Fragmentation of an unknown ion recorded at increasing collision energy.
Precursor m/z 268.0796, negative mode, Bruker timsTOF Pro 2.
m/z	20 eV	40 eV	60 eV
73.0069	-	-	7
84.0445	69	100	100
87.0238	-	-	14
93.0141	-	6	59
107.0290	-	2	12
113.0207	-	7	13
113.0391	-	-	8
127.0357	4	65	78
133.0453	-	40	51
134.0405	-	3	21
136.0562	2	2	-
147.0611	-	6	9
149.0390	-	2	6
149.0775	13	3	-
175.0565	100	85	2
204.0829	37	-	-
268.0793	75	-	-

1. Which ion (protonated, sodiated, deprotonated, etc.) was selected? [M-H]-
2. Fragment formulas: 204.0829 C12H11FNO-, 134.0405 C8H5FN-, 127.0357 C7H5F2-, 113.0207 C6H3F2-, 107.0290 C7H4F-, 93.0141 C6H2F-, 87.0238 C7H3-, 84.0445 C4H6NO-
3. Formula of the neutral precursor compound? C13H13F2NO3
4. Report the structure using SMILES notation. O=C(O)C1(C(=O)NCCc2c(F)cccc2F)CC1
